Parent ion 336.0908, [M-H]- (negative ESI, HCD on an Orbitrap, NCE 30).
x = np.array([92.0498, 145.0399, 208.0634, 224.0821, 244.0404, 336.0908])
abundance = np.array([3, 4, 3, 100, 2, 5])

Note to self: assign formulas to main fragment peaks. 224.0821 C13H10N3O-. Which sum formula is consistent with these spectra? C19H16ClN3O. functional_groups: amide, aniline nitrogen, benzene ring, pyridine, aryl chloride. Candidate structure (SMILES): O=C(Nc1cccc(NCc2ccncc2)c1)c1ccccc1Cl.
